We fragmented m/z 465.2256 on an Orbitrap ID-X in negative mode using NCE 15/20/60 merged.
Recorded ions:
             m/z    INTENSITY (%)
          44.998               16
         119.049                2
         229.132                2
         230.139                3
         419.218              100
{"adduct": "[M+HCOO]-", "formula": "C23H28N6O2", "precursor_ion": "C24H29N6O4-", "fragments": "419.218 C23H27N6O2-", "neutral_losses": "CH2O2 (formic acid from the adduct) to 419.218", "smiles": "COc1ccc(CCC(=O)Nc2cnn(-c3ncncc3N3CCC(C)CC3)c2)cc1", "name": "3-(4-METHOXYPHENYL)-N-{1-[5-(4-METHYLPIPERIDIN-1-YL)PYRIMIDIN-4-YL]-1H-PYRAZOL-4-YL}PROPANAMIDE"}
